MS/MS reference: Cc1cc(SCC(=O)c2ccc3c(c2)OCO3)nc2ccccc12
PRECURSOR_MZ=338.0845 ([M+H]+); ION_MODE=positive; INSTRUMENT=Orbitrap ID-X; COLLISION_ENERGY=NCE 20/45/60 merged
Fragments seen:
s (>30%): 135.044,149.023,188.053,338.084. m (5-30%): 142.065,160.075,175.045,216.048. w (<5%): 79.054,95.049,105.033,115.054,121.028,133.028.
